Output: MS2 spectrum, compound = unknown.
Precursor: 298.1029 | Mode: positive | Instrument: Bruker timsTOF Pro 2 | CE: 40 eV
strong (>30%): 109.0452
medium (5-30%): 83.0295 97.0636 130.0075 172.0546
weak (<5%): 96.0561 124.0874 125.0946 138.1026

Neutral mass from [M+H]+: 298.1029 - 1.0073 = 297.0956 Da.
Elemental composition C13H16FN3O2S (+3.0 ppm, RDBE 7), picked from 36 formulas within 10 ppm.
Proposed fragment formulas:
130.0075 C3H4N3OS+, loss of C10H13FO
109.0452 C7H6F+, loss of C6H11N3O2S; fluorobenzyl
96.0561 C4H6N3+, loss of C9H11FO2S
The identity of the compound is c1cc(F)cc(CS(=O)(=O)Nc2cc(CCC)[nH]n2)c1, formula C13H16FN3O2S.
